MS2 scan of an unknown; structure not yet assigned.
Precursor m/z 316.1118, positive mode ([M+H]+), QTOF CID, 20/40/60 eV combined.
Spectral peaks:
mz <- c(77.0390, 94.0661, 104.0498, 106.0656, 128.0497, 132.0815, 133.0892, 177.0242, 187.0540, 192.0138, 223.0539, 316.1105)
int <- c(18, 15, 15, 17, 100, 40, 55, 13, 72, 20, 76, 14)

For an [M+H]+ ion, the uncharged species has mass 316.1118 - 1.0073 = 315.1045 Da.
Elemental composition C16H17N3O2S (+1.2 ppm, RDBE 10), picked from 47 formulas within 10 ppm.
Identify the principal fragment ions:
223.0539 C10H11N2O2S+, loss of C6H7N
192.0138 C9H6NO2S+, loss of C7H12N2
128.0497 C9H6N+, loss of C7H12N2O2S
106.0656 C7H8N+, loss of C9H10N2O2S
104.0498 C7H6N+, loss of C9H12N2O2S
94.0661 C6H8N+, loss of C10H10N2O2S
77.0390 C6H5+, loss of C10H13N3O2S; phenyl
Substructure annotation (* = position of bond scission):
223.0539 *N(C)S(=O)(=O)c1cccc2cccnc12
192.0138 *S(=O)(=O)c1cccc2cccnc12
128.0497 *c1cccc2cccnc12
94.0661 *C(C)(C#N)C1CC1
In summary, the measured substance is CN(C(C)(C#N)C1CC1)S(=O)(=O)c1cccc2cccnc12, of composition C16H17N3O2S.
